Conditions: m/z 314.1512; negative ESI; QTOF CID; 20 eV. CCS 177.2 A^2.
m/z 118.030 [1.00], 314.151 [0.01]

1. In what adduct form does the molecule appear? [M-H]-
2. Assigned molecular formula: C17H21N3O3
3. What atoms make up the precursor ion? C17H20N3O3-
4. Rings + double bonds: 9
5. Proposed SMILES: CC(=O)NC(CC1CCC1)C(=O)NCc1noc2ccccc12
